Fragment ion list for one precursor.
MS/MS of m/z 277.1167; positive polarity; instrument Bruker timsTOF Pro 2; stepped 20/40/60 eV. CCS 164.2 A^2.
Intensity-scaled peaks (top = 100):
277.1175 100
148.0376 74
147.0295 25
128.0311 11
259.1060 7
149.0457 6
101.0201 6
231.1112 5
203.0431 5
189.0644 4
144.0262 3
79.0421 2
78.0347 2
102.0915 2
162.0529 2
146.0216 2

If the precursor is [M+H]+, then M = 277.1167 - 1.0073 = 276.1094 Da.
22 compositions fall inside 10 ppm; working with C12H15F3N2O2 (+3.1 ppm; RDBE 5).
Diagnostic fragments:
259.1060 C12H14F3N2O+, loss of water (H2O)
231.1112 C11H14F3N2+, loss of CH2O2
203.0431 C8H6F3N2O+, loss of C4H10O
189.0644 C8H8F3N2+, loss of C4H8O2
148.0376 C6H5F3N+, loss of C6H11NO2
147.0295 C6H4F3N+, loss of C6H12NO2
128.0311 C6H4F2N+, loss of C6H12FNO2
Fragment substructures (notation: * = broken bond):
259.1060 *C(CNC(=O)c1ccncc1C(F)(F)F)C(C)C
203.0431 *CNC(=O)c1ccncc1C(F)(F)F
148.0376 *c1ccncc1C(F)(F)F
147.0295 *c1ccncc1C(F)(F)F
The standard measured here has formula C12H15F3N2O2 and structure CC(C)C(O)CNC(=O)c1ccncc1C(F)(F)F.
